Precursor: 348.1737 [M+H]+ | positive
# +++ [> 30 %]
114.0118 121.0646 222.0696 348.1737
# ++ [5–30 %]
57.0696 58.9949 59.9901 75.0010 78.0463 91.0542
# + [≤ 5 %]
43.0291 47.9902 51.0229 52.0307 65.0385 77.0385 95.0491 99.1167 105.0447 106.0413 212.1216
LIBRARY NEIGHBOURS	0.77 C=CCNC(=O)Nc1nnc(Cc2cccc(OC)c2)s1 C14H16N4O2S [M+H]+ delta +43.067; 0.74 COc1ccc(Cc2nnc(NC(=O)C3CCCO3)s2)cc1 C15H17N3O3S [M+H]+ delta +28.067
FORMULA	C18H25N3O2S
FRAGMENTS	222.0696 C10H12N3OS+, 121.0646 C8H9O+, 114.0118 C3H4N3S+, 95.0491 C6H7O+, 91.0542 C7H7+, 78.0463 C6H6+, 77.0385 C6H5+, 57.0696 C4H9+
SMILES	O=C(Nc1nnc(Cc2ccc(OC)cc2)s1)C(CC)CCCC
INSTRUMENT	Orbitrap ID-X, MSn scans merged into one pseudo-MS2
COLLISION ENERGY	merged NCE 20/30/40/60
